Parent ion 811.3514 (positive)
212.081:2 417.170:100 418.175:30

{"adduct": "[2M+Na]+", "formula": "C22H23FN4O2", "fragments": "417.170 C22H23FN4NaO2+", "rdbe": "13", "smiles": "c1cccc(C2(CNC(=O)N3CCC(Oc4ccc(C#N)cn4)C3)CCC2)c1F", "instrument": "Bruker timsTOF Pro 2", "collision_energy": "60 eV", "ccs": "274.5"}
